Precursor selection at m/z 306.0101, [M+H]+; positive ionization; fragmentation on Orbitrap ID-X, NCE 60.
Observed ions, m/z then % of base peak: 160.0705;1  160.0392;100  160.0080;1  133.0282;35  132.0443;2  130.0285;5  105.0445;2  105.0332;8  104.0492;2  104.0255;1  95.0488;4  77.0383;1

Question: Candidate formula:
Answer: C13H8ClN3O2S
Question: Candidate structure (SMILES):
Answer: O=C1c2ccccc2C(=O)N1CSc1ccc(Cl)nn1
